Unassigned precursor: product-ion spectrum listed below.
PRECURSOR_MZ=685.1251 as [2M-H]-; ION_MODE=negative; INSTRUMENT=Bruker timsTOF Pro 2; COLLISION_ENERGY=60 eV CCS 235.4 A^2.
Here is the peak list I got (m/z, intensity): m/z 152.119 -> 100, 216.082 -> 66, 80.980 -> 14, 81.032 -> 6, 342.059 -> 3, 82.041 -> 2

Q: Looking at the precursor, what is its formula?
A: C26H33N6O8S4-
Q: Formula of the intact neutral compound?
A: C13H17N3O4S2
Q: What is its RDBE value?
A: 7
Q: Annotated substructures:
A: carboxylic acid, sulfonamide, thiophene, pyrazole
Q: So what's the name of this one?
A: 5-{[1-(3-methylbutyl)-1H-pyrazol-3-yl]sulfamoyl}thiophene-3-carboxylic acid
Q: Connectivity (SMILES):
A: CC(C)CCn1ccc(NS(=O)(=O)c2cc(C(=O)O)cs2)n1
